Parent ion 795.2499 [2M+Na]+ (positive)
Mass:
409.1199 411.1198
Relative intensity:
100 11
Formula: C20H22N2O4S
Instrument: Bruker timsTOF Pro 2
Collision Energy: stepped 20/40/60 eV
Ccs: 273.0
